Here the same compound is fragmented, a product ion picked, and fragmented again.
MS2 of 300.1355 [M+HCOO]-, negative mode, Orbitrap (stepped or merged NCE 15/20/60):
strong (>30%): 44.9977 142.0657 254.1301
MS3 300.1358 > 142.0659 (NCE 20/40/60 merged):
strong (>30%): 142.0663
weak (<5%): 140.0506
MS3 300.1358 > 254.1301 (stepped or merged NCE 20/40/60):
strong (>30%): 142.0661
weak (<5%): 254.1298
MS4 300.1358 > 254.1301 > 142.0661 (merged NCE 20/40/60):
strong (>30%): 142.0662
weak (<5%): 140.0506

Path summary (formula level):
C16H18N3O3- -(C6H10N2O3)-> C10H8N-
C16H18N3O3- -(CH2O2)-> C15H16N3O- -(C5H8N2O)-> C10H8N-
1. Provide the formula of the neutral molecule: C15H17N3O
2. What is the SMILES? O=C(Nc1cccc2ccccc12)NC1CCNC1
